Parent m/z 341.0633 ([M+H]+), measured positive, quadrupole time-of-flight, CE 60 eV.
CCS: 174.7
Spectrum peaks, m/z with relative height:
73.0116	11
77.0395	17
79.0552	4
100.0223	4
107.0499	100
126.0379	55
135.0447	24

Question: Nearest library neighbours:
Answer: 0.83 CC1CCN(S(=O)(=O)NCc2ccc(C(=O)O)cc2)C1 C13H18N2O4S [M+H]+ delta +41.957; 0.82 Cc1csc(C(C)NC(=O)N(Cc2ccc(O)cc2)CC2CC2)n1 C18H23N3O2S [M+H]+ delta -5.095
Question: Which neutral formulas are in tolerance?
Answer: C14H16N2O4S2 (+2.6 ppm), C10H20F3O3PS2 (+4.9 ppm), C12H19ClFN2O2PS (-5.1 ppm), C14H9ClN8O (-8.1 ppm), C17H10F2N4S (-10.0 ppm); 119 CHNOPSFCl formulas within 10 ppm
Question: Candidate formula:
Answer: C14H16N2O4S2
Question: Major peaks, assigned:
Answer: 135.0447 C8H7O2+; 126.0379 C6H8NS+; 107.0499 C7H7O+
Question: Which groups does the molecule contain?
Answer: carboxylic acid, sulfonamide, benzene ring, thiazole
Question: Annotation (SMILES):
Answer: Cc1csc(C(C)NS(=O)(=O)Cc2ccc(C(=O)O)cc2)n1
Question: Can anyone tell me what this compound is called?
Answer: 4-({[1-(4-methyl-1,3-thiazol-2-yl)ethyl]sulfamoyl}methyl)benzoic acid
